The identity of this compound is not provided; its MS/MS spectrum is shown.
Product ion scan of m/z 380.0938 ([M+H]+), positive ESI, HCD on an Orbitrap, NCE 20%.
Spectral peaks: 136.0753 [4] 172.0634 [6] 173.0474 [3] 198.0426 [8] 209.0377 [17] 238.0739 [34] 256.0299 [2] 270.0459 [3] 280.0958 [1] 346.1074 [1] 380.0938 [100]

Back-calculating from [M+H]+, 380.0938 - 1.0073 yields a neutral mass of 379.0865 Da.
Candidates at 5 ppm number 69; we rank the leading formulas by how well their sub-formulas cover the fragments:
C14H14FN7O3S +0.6 ppm, 100%
C15H18N5O3PS -0.7 ppm, 100%
C16H18ClN5O2S -1.2 ppm, 100%
C13H21N3O6S2 -1.7 ppm, 100%
C13H21N3O6S2 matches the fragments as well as C16H18ClN5O2S; still, the formula is C16H18ClN5O2S (-1.2 ppm, RDBE 10).
Interpretation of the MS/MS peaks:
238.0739 C11H13ClN3O+, loss of C5H6N2OS
209.0377 C9H9N2O2S+, loss of C7H10ClN3
198.0426 C8H9ClN3O+, loss of C8H10N2OS
172.0634 C7H11ClN3+, loss of C9H8N2O2S
136.0753 C8H10NO+, loss of C8H9ClN4OS
Substructure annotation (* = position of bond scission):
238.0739 *CC(*)CC(=O)N1CC(Cn2cc(Cl)cn2)C1
209.0377 *C(=O)CC1CSc2ncc(C)c(=O)n21
198.0426 *C(=O)N1CC(Cn2cc(Cl)cn2)C1
172.0634 *N1CC(Cn2cc(Cl)cn2)C1
The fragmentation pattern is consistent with C1(Cn2cc(Cl)cn2)CN(C(=O)CC2CSc3ncc(C)c(=O)n32)C1, formula C16H18ClN5O2S.
